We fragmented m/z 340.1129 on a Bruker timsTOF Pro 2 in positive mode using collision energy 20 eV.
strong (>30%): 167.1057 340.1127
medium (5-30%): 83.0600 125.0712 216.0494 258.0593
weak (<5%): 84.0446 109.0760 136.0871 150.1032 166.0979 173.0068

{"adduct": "[M+H]+", "formula": "C15H18FN3O3S", "groups": "sulfonamide; benzene ring; morpholine; pyrazole; aryl fluoride", "smiles": "Cc1c(F)cccc1S(=O)(=O)N1CCOC(c2cnn(C)c2)C1", "name": "4-(3-fluoro-2-methylbenzenesulfonyl)-2-(1-methyl-1H-pyrazol-4-yl)morpholine"}
